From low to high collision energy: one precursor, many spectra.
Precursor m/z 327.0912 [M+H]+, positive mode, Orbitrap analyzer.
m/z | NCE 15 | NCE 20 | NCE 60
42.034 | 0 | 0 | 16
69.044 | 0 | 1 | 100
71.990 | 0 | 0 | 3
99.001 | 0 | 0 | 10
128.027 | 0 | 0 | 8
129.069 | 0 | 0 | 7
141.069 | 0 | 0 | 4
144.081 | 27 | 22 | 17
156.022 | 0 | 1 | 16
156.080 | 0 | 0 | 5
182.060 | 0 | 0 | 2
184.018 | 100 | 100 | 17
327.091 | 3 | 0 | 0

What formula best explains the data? C16H14N4O2S
What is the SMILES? Cc1n[nH]c(SCC(=O)Nc2ccc3ccccc3c2)nc1=O
